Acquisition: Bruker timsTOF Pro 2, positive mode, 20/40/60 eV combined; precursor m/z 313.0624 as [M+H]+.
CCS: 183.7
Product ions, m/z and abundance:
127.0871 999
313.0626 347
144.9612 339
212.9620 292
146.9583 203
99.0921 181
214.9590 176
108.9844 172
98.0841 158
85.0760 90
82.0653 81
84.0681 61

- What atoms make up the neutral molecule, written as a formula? C13H14Cl2N4O
- Deduced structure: CN1CCN(c2nc(-c3cc(Cl)cc(Cl)c3)no2)CC1
